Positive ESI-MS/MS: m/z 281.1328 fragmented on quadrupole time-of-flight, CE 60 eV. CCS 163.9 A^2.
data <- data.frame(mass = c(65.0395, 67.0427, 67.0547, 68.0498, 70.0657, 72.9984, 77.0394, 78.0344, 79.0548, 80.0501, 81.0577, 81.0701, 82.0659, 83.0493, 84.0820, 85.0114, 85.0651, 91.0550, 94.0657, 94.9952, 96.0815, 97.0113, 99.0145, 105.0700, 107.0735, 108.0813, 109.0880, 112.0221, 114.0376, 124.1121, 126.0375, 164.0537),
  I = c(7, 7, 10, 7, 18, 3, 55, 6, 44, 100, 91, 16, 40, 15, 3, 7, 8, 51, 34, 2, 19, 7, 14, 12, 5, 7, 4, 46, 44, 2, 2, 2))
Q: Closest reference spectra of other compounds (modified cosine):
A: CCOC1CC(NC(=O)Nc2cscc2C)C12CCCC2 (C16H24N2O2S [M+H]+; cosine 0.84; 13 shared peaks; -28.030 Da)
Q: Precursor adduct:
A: [M+H]+
Q: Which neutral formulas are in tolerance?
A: C7H20N8S2 (+1.0 ppm), C22H16 (+1.2 ppm), C13H25ClO2S (-3.1 ppm), C14H20N2O2S (+3.5 ppm), C15H21O3P (+9.6 ppm); 24 CHNOPSFCl formulas within 10 ppm
Q: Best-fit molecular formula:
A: C14H20N2O2S
Q: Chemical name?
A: 1-(4-methylthiophen-3-yl)-3-[1-(oxan-2-yl)cyclopropyl]urea
Q: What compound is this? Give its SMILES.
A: Cc1cscc1NC(=O)NC1(C2CCCCO2)CC1
